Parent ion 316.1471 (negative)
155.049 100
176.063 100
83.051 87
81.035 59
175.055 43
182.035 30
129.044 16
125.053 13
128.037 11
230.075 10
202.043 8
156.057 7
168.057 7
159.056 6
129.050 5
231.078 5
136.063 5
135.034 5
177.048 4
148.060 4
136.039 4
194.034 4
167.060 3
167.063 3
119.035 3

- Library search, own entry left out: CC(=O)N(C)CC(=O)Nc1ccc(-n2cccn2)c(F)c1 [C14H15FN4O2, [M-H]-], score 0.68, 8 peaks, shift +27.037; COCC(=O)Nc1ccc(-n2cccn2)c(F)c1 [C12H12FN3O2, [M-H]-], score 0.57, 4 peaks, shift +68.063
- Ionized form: [M-H]-
- Anyone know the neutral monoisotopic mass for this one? 317.1540
- Candidate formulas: C17H20FN3O2 (+1.3 ppm), C20H19N3O (+4.9 ppm), C11H22F3N3O4 (-5.9 ppm), C12H23N5O3S (+7.0 ppm); 29 CHNOPSFCl formulas within 10 ppm
- So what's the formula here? C17H20FN3O2
- Fragment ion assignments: 182.035 C10H4N3O-; 176.063 C9H7FN3-; 168.057 C10H6N3-; 83.051 C5H7O-; 81.035 C5H5O-
- IHD? 9
- functional_groups: amide; benzene ring; pyrazole; aryl fluoride
- Proposed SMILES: CC(OC1CCCC1)C(=O)Nc1ccc(-n2cccn2)c(F)c1
- MS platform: Bruker timsTOF Pro 2
- Collision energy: 60 eV
- CCS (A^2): 182.4
